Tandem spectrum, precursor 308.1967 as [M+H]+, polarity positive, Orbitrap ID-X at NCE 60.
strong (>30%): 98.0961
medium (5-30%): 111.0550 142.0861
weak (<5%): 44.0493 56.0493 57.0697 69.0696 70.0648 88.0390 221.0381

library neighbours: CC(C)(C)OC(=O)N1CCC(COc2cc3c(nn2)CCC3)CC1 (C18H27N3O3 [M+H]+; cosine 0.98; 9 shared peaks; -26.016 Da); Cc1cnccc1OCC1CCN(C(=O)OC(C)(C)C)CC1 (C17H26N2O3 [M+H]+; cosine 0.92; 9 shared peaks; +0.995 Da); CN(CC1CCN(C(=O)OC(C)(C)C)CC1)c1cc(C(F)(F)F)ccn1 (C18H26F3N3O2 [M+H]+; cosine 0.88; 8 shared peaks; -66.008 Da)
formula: C16H25N3O3
fragments: 142.0861 C7H12NO2+; 111.0550 C5H7N2O+; 98.0961 C6H12N+; 56.0493 C3H6N+
rdbe: 6
groups: carbamate; piperidine
smiles: C1CN(C(=O)OC(C)(C)C)CCC1COc1ccc(C)nn1
